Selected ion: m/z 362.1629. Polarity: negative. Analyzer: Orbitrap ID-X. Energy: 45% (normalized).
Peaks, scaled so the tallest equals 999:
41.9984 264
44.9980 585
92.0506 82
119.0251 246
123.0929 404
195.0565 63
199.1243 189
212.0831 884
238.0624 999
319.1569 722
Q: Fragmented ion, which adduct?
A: [M-H]-
Q: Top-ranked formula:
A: C20H21N5O2
Q: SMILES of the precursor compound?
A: O=C(Nc1ccncc1)c1cccc(NC(=O)c2cc(C(C)(C)C)[nH]n2)c1
